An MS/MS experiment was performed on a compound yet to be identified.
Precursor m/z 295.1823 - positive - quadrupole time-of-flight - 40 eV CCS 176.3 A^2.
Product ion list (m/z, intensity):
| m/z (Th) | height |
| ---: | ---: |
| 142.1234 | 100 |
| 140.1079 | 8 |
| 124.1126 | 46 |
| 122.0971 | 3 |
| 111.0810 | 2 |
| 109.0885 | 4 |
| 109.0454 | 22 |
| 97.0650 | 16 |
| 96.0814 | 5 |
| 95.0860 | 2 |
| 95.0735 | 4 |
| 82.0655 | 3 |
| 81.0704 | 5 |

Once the [M+H]+ adduct is accounted for, M = 295.1823 - 1.0073 = 294.1750 Da.
Within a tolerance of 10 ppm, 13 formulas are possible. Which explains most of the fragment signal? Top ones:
C13H24F2N2O3 -1.6 ppm, 87%
C16H23FN2O2 +2.3 ppm, 98%
C16H26N2OS -5.3 ppm, 88%
C19H22N2O +6.2 ppm, 88%
C9H20F2N8O +7.5 ppm, 90%
On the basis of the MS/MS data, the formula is C16H23FN2O2 (+2.3 ppm; 6 rings and double bonds).
Consistent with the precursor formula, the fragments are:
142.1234 C8H16NO+, loss of C8H8FNO
140.1079 C8H14NO+, loss of C8H10FNO
124.1126 C8H14N+, loss of C8H10FNO2
109.0885 C7H11N+, loss of C9H13FNO2
109.0454 C7H6F+, loss of C9H18N2O2; fluorobenzyl
97.0650 C6H9O+, loss of C10H15FN2O
96.0814 C6H10N+, loss of C10H14FNO2
95.0735 C6H9N+, loss of C10H15FNO2
81.0704 C6H9+, loss of C10H15FN2O2
Substructures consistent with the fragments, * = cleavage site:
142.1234 *CN1CCC(C(C)O)CC1
140.1079 *CN1CCC(C(C)O)CC1
124.1126 *CN1CCC(C(*)C)CC1
109.0885 *C(C)C1CCN(*)CC1
Compound: N-[(4-fluorophenyl)methyl]-2-[4-(1-hydroxyethyl)piperidin-1-yl]acetamide. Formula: C16H23FN2O2. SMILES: CC(O)C1CCN(CC(=O)NCc2ccc(F)cc2)CC1.
